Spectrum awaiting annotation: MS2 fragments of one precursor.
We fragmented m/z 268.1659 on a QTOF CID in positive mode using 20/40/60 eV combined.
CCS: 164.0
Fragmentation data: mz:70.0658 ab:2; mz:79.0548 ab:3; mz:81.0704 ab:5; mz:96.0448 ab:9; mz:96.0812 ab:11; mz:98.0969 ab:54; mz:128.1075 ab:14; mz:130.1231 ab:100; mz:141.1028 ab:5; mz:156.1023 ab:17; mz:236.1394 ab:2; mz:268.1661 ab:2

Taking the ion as [M+H]+, the neutral mass is 268.1659 - 1.0073 = 267.1586 Da.
At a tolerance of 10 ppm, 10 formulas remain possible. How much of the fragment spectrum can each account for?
C13H21N3O3 +1.2 ppm, 99%
C8H22ClN7O +4.4 ppm, 77%
C11H26NO4P -4.9 ppm, 77%
C7H22N7O2P +5.1 ppm, 88%
Going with C13H21N3O3 here - most fragments fit it, +1.2 ppm off, RDBE 5.
Taking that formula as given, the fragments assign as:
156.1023 C8H14NO2+, loss of C5H8N2O
141.1028 C7H13N2O+, loss of C6H9NO2
130.1231 C7H16NO+, loss of C6H6N2O2
128.1075 C7H14NO+, loss of C6H8N2O2
98.0969 C6H12N+, loss of C7H10N2O3
96.0812 C6H10N+, loss of C7H12N2O3
96.0448 C5H6NO+, loss of C8H16N2O2
Substructures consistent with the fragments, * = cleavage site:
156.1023 *C(=O)N1CCCCC1COC
130.1231 *N1CCCCC1COC
128.1075 *N1CCCCC1COC
98.0969 *CC1CCCCN1*
The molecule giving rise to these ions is COCC1CCCCN1C(=O)NCc1cnc(C)o1 (C13H21N3O3).
